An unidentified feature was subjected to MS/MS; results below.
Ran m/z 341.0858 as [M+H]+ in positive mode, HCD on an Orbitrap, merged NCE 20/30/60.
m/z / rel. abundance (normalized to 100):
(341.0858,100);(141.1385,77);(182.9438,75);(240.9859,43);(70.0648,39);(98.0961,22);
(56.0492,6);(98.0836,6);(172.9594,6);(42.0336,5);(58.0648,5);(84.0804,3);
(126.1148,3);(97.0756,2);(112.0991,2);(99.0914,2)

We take [M+H]+, so the intact neutral weighs 341.0858 - 1.0073 = 340.0785 Da.
Elemental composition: C15H21BrN2O2, -0.3 ppm, RDBE 6.
Subformula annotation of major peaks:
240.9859 C10H10BrO2+, loss of C5H12N2
182.9438 C7H4BrO+, loss of C8H18N2O
172.9594 C6H6BrO+, loss of C9H16N2O
141.1385 C8H17N2+, loss of C7H5BrO2
98.0961 C6H12N+, loss of C9H10BrNO2
98.0836 C5H10N2+, loss of C10H12BrO2
70.0648 C4H8N+, loss of C11H14BrNO2
56.0492 C3H6N+, loss of C12H16BrNO2
42.0336 C2H4N+, loss of C13H18BrNO2
Putative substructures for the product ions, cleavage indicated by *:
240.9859 *CC(C)OC(=O)c1cccc(Br)c1
182.9438 *C(=O)c1cccc(Br)c1
141.1385 *C(C)CN1CCN(C)CC1
98.0836 *N1CCN(C)CC1
Identified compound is 1-(4-methylpiperazin-1-yl)propan-2-yl 3-bromobenzoate; C15H21BrN2O2; CC(CN1CCN(C)CC1)OC(=O)c1cccc(Br)c1
